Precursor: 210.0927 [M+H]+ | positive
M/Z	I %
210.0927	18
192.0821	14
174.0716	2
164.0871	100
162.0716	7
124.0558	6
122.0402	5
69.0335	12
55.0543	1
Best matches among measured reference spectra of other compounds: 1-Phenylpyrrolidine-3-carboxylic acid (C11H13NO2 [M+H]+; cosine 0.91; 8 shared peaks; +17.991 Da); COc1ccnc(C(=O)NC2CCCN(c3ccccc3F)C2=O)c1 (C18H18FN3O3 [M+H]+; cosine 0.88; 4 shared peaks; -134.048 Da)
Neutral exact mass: 209.0852
Formula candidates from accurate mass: C11H12FNO2 (+1.0 ppm), C8H13F2NO3 (-4.4 ppm)
Which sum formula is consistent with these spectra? C11H12FNO2
Output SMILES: O=C(O)C1CCN(c2ccccc2F)C1
Compound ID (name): 1-(2-fluorophenyl)pyrrolidine-3-carboxylic acid
Which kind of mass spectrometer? Orbitrap ID-X
Energy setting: NCE 30
